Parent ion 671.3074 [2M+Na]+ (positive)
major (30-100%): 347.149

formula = C18H20N4O2
fragments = 347.149 C18H20N4NaO2+
rdbe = 11
instrument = Bruker timsTOF Pro 2
collision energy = 40 eV
ccs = 273.5
